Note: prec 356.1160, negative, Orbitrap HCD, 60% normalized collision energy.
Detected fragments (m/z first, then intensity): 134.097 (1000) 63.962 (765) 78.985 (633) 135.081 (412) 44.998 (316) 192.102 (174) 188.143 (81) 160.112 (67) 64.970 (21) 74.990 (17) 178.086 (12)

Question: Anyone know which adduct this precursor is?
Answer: [M+HCOO]-
Question: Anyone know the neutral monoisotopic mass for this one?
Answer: 311.1191
Question: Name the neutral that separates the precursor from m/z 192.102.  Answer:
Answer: C5H8O4S
Question: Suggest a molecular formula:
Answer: C15H21NO4S
Question: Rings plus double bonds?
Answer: 6
Question: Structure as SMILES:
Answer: CC(C)c1ccc(OCC(=O)NC2CCS(=O)(=O)C2)cc1
